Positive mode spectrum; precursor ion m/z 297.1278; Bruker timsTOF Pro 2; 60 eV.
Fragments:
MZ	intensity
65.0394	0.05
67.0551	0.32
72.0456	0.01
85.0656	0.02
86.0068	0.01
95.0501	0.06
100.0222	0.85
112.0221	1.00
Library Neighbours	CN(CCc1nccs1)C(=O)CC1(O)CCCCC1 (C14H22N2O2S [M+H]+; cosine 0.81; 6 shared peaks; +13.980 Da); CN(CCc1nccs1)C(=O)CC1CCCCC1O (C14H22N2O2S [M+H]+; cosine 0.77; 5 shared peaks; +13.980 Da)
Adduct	[M+H]+
Neutral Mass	296.1195
Candidate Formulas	C14H20N2O3S (+3.6 ppm), C6H16F4N6O3 (-5.0 ppm), C14H20F4S (-5.6 ppm); 33 CHNOPSFCl formulas within 10 ppm
Formula	C14H20N2O3S
Groups	carboxylic acid; amide; thiazole
Smiles	OC(=O)C1CCC(C(=O)N(CC)CCc2nccs2)C1
Name	rac-(1R,3S)-3-{ethyl[2-(1,3-thiazol-2-yl)ethyl]carbamoyl}cyclopentane-1-carboxylic acid
